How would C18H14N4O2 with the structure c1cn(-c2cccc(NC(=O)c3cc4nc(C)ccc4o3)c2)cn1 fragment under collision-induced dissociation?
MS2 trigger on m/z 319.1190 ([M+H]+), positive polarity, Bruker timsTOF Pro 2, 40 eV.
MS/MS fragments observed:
high (>30%): 134.061 [C8H8NO+] 160.040 [C9H6NO2+] 186.067 [C10H8N3O+] 319.119 [C18H15N4O2+]
mid (5-30%): 104.051 [C7H6N+] 106.066 [C7H8N+] 131.062 [C8H7N2+] 132.069 [C8H8N2+] 143.062 [C9H7N2+] 159.080 161.072 170.072 [C10H8N3+]
low (<5%): 77.039 [C6H5+] 79.055 [C6H7+] 116.050 [C8H6N+] 291.123
Collision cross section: 187.3
